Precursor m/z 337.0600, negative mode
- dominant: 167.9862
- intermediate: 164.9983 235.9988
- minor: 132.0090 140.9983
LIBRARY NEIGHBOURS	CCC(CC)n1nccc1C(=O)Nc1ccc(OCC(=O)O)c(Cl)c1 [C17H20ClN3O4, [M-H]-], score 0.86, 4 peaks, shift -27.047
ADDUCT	[M-H]-
FORMULA	C15H15ClN2O5
SMILES	C(=O)(O)COc1ccc(NC(=O)c2cc(C(C)C)no2)cc1Cl
INSTRUMENT	Bruker timsTOF Pro 2
COLLISION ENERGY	40 eV
CCS	194.7
